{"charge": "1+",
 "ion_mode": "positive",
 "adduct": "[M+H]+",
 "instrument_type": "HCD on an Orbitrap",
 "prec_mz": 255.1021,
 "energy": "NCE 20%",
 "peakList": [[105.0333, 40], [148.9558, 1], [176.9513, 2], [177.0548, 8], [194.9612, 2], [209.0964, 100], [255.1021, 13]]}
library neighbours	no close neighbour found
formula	C16H14O3
fragments	209.0964 C15H13O+, 177.0548 C10H9O3+, 105.0333 C7H5O+
neutral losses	CH2O2 (formic acid (or H2O + CO)) to 209.0964, C6H6 (benzene) to 177.0548
name	Dexketoprofen
smiles	CC(C(=O)O)c1cccc(C(=O)c2ccccc2)c1
